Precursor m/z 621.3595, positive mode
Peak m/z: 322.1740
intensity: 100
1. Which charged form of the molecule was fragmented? [2M+Na]+
2. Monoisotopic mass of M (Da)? 299.1845
3. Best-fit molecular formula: C14H25N3O4
4. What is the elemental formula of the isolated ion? C28H50N6NaO8+
5. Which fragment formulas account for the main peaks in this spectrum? 322.1740 C14H25N3NaO4+
6. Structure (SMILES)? CC1CN(C(=O)NCC(=O)N2CCOCC2)CC(C)(C)O1
7. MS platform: Bruker timsTOF Pro 2
8. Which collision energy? stepped 20/40/60 eV
9. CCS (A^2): 254.4
